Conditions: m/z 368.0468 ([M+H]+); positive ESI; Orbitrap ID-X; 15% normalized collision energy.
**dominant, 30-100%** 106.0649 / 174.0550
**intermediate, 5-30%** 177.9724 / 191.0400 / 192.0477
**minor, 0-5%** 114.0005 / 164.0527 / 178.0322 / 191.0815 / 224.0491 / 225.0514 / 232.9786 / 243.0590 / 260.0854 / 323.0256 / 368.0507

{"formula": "C15H14ClN3O4S", "name": "cefaclor", "smiles": "NC(C(=O)NC1C(=O)N2C(C(=O)O)=C(Cl)CSC12)c1ccccc1"}
